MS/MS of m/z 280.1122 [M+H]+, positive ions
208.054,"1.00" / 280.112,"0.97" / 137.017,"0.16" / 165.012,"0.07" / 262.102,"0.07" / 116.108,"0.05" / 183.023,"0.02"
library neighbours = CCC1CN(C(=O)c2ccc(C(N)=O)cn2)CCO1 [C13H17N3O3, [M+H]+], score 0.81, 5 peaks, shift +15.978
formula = C13H17N3O2S
fragments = 208.054 C9H10N3OS+; 165.012 C7H5N2OS+; 137.017 C6H5N2S+
groups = amide, morpholine, imidazole, thiazole
smiles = CC1(C)COCCN1C(=O)Cc1cn2ccsc2n1
instrument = Bruker timsTOF Pro 2
collision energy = 20 eV
ccs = 164.5
